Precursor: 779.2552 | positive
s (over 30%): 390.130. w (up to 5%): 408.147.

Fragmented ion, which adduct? [2M+H]+
Assigned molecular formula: C19H15N7O3
Annotate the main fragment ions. 390.130 C19H16N7O3+
Instrument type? Bruker timsTOF Pro 2
Which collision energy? 20 eV
CCS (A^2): 273.1
